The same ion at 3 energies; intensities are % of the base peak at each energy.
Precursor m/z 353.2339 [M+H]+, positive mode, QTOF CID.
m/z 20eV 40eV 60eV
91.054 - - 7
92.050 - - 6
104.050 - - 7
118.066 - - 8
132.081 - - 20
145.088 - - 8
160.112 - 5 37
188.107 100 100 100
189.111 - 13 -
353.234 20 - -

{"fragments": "188.107 C12H14NO+; 160.112 C11H14N+; 132.081 C9H10N+", "formula": "C21H28N4O", "smiles": "Cc1cc(C2CCCN(C(=O)c3ccc(N4CCCCC4)cc3)C2)[nH]n1", "name": "3-(3-methyl-1H-pyrazol-5-yl)-1-[4-(piperidin-1-yl)benzoyl]piperidine"}
